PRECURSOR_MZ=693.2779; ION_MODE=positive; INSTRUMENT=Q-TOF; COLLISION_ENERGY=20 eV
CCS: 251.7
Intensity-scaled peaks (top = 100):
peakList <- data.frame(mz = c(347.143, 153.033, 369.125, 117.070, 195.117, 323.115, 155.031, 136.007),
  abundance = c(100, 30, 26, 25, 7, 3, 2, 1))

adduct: [2M+H]+
formula: C18H22N2O3S
groups: amide, sulfonamide, benzene ring
smiles: c1ccccc1CCC(NC(=O)C(C)S(N)(=O)=O)c1ccccc1
